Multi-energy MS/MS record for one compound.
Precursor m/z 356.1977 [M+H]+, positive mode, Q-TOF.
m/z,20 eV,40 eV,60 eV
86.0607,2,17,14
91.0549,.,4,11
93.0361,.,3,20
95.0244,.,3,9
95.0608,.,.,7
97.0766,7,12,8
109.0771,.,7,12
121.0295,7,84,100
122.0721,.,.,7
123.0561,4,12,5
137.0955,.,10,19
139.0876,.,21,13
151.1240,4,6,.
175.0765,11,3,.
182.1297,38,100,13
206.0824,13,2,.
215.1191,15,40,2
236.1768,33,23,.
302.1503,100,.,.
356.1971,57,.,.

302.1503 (C16H20N3O3+) dominates at low energy and 121.0295 (C7H5O2+) at high energy.
1. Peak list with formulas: 302.1503 C16H20N3O3+; 206.0824 C11H12NO3+; 182.1297 C9H16N3O+; 175.0765 C11H11O2+; 139.0876 C7H11N2O+; 123.0561 C6H7N2O+; 121.0295 C7H5O2+; 109.0771 C6H9N2+
2. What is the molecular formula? C20H25N3O3
3. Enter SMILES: CCn1cc(C2CN(C(=O)c3ccccc3OCC3CC3)CCO2)cn1
